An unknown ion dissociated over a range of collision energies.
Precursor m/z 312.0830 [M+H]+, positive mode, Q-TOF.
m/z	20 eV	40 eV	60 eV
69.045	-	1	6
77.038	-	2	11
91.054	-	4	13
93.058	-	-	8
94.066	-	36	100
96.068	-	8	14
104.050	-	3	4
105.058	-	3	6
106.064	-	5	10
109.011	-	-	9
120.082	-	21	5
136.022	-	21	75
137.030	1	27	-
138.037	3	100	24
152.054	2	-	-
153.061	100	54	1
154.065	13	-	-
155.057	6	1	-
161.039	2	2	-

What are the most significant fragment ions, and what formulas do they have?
153.061 C8H11NS+, 138.037 C7H8NS+, 137.030 C7H7NS+, 136.022 C7H6NS+, 106.064 C7H8N+, 96.068 C5H8N2+, 91.054 C7H7+, 77.038 C6H5+
What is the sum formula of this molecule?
C13H17N3O2S2
Molecular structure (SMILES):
CCn1cc(S(=O)(=O)N(C)c2ccccc2SC)cn1
